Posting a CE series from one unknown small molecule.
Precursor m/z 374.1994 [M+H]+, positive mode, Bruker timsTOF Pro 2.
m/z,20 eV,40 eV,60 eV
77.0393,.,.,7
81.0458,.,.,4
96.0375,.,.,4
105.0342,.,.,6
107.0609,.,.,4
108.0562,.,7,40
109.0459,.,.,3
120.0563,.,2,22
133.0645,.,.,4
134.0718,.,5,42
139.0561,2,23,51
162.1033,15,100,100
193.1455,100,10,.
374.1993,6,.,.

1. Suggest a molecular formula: C19H24FN5O2
2. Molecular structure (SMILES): c1cc(CNC(=O)N(C)C2CCCN(c3cccnn3)C2)cc(F)c1OC
